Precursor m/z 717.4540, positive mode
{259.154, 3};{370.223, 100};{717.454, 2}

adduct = [2M+Na]+
formula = C18H29N5O2
rdbe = 7
smiles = CN(Cc1cnn(C)c1)C(=O)C1CCCN(C(=O)NC2CCCC2)C1
name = N1-cyclopentyl-N3-methyl-N3-[(1-methyl-1H-pyrazol-4-yl)methyl]piperidine-1,3-dicarboxamide
instrument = Bruker timsTOF Pro 2
collision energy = 20/40/60 eV combined
ccs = 264.7
